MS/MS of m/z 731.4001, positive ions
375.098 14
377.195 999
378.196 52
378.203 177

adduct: [2M+Na]+
neutral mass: 354.2056
formula: C20H26N4O2
precursor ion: C40H52N8NaO4+
fragments: 377.195 C20H26N4NaO2+
instrument: Bruker timsTOF Pro 2
collision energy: 20 eV
ccs: 267.6
